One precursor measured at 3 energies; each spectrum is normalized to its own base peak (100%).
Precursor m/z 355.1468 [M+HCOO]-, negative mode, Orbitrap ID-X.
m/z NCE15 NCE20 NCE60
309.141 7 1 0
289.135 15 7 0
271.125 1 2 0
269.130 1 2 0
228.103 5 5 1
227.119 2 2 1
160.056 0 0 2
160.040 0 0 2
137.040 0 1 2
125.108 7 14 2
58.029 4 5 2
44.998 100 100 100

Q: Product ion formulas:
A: 289.135 C16H18FN2O2-; 125.108 C7H13N2-
Q: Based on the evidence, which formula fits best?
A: C16H20F2N2O2
Q: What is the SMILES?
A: CC(=O)NC(CC(=O)NC1CCCC1)c1c(F)cccc1F
